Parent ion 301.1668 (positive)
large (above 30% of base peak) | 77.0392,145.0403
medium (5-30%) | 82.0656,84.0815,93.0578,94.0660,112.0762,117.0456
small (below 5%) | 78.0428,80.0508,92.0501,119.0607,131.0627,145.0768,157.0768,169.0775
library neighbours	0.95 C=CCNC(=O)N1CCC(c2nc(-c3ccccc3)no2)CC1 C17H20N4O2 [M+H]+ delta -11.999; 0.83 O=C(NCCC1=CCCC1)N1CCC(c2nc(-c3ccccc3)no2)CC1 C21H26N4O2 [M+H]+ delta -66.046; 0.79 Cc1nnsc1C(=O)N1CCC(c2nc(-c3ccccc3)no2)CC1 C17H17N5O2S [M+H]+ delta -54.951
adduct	[M+H]+
formula	C16H20N4O2
groups	urea, benzene ring, piperidine
smiles	C1CC(c2nc(-c3ccccc3)no2)CCN1C(=O)NCC
instrument	Bruker timsTOF Pro 2
collision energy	60 eV
ccs	168.2
